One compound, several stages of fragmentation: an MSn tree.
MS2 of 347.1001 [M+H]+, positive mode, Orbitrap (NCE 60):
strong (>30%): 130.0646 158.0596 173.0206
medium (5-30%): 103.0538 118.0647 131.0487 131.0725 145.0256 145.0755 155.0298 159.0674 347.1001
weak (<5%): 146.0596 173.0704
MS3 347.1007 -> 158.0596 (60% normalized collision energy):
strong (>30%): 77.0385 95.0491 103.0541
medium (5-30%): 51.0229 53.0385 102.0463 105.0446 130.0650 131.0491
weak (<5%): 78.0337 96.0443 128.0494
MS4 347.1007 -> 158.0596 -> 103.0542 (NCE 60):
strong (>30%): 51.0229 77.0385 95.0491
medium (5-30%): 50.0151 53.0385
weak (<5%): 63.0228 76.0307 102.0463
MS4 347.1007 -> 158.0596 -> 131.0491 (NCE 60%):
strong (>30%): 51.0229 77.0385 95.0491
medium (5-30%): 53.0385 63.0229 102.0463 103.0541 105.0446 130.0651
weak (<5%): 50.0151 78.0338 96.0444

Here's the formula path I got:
C18H14F3N2O2+ -(C8H6F3NO)-> C10H8NO+ -(C2HNO)-> C8H7+
C18H14F3N2O2+ -(C8H6F3NO)-> C10H8NO+ -(CHN)-> C9H7O+
Neutral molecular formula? C18H13F3N2O2. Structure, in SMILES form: O=C(NCc1ccc(-c2ccco2)nc1)c1cccc(C(F)(F)F)c1.
